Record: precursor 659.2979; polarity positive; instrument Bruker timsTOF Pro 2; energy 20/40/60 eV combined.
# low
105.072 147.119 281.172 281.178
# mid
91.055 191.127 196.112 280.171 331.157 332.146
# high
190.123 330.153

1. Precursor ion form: [2M+H]+
2. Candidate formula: C19H23NO2S
3. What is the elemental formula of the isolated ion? C38H47N2O4S2+
4. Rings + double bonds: 9
5. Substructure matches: amide; benzene ring
6. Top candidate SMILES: CCC(C)C(=O)Nc1cccc(CS(=O)Cc2ccccc2)c1
